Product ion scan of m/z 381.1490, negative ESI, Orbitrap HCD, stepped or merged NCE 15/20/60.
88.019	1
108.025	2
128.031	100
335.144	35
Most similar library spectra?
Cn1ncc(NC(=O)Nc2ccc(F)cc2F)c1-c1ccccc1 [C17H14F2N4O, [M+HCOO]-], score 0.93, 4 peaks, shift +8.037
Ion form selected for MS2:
[M+HCOO]-
Best-fit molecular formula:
C15H18F2N6O
Fragment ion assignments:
335.144 C15H17F2N6O-; 128.031 C6H4F2N-
What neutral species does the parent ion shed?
CH2O2 (formic acid from the adduct) to 335.144
Enter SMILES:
CN(C)c1ncc(NC(=O)Nc2cc(F)cc(F)c2)c(N(C)C)n1
